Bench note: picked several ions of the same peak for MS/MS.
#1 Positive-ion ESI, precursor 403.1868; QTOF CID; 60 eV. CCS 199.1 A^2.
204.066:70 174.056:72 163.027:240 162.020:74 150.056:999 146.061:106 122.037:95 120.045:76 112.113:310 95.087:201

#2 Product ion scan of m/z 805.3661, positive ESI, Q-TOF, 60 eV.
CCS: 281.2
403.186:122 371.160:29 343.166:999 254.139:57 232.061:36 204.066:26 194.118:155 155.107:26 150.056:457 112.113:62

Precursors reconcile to 402.1795 from 403.1868 as [M+H]+, 402.1794 from 805.3661 as [2M+H]+.
FORMULA	C21H26N2O6
FRAGMENTS	from the [2M+H]+ precursor, 403.186 C21H27N2O6+, 343.166 C19H23N2O4+, 194.118 C11H16NO2+, 150.056 C8H8NO2+, 112.113 C7H14N+
SMILES	COC(=O)C1(NC(=O)C2CC(=O)N(c3ccc4c(c3)OCO4)C2)CCC(C)CC1
NAME	methyl 1-[1-(1,3-dioxaindan-5-yl)-5-oxopyrrolidine-3-amido]-4-methylcyclohexane-1-carboxylate
